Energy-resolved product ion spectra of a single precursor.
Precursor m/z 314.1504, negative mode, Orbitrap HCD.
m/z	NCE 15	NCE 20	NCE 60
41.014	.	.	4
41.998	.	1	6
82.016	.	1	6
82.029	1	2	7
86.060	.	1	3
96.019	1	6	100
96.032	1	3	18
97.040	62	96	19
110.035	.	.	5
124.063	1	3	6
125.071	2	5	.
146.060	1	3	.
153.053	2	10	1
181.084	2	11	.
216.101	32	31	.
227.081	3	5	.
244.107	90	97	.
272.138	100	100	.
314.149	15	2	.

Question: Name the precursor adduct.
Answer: [M-H]-
Question: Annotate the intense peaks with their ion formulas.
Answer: 272.138 C15H18N3O2-, 244.107 C13H14N3O2-, 216.101 C13H14NO2-, 181.084 C8H11N3O2-, 97.040 C4H5N2O-
Question: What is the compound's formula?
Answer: C17H21N3O3
Question: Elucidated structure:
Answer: Cc1cc(NC(=O)C(Cc2ccccc2)NC(=O)C(C)C)no1
